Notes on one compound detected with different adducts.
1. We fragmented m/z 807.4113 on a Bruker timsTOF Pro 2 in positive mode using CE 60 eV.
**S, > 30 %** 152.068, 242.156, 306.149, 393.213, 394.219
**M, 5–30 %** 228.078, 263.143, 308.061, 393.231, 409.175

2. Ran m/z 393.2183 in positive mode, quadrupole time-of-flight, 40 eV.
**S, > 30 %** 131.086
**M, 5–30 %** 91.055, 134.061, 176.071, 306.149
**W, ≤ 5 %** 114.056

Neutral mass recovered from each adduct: 392.2110 from 807.4113 as [2M+Na]+, 392.2110 from 393.2183 as [M+H]+.
MolecularFormula: C24H28N2O3. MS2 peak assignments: from the [2M+Na]+ precursor, 306.149 C20H20NO2+, 263.143 C19H19O+, 228.078 C15H11NNa+. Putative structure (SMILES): Cc1c(NC(=O)CC2CCCc3ccccc32)cccc1C(=O)N1CCOCC1.
